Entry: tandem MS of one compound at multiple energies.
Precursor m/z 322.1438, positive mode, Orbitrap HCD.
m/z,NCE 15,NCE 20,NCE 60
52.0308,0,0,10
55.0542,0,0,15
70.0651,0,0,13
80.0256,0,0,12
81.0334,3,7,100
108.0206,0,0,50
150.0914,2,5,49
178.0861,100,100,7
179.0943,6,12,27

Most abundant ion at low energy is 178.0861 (C10H12NO2+); at high energy it is 81.0334 (C5H5O+).
{"adduct": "[M+H]+", "fragments": "179.0943 C10H13NO2+, 178.0861 C10H12NO2+, 150.0914 C9H12NO+, 108.0206 C6H4O2+, 81.0334 C5H5O+, 80.0256 C5H4O+, 70.0651 C4H8N+, 55.0542 C4H7+", "formula": "C20H19NO3", "smiles": "C1CCCN1C(=O)c1ccc(COc2cccc3ccccc23)o1"}
